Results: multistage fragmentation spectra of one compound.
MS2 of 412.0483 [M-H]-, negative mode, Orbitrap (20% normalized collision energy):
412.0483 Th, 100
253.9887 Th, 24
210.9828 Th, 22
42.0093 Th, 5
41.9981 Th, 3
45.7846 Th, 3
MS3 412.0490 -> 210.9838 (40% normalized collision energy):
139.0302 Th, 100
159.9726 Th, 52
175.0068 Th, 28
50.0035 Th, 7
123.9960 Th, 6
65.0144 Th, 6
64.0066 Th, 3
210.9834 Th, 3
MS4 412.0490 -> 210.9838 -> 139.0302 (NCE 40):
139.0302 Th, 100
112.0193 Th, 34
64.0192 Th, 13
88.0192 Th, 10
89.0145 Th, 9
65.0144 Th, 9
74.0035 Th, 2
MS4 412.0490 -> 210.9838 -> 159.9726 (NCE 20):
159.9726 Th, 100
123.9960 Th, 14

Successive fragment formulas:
C18H12Cl2N7O- -(C9H7N5O)-> C9H5Cl2N2- -(Cl2H2)-> C9H3N2-
C18H12Cl2N7O- -(C9H7N5O)-> C9H5Cl2N2- -(C3HN)-> C6H4Cl2N-
Anyone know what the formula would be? C18H13Cl2N7O. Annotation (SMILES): O=C(NC(c1ccccc1)c1nn[nH]n1)c1ccn(-c2ccc(Cl)cc2Cl)n1. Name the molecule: rel-1-(2,4-dichlorophenyl)-N-[(R)-phenyl(1H-1,2,3,4-tetrazol-5-yl)methyl]-1H-pyrazole-3-carboxamide.
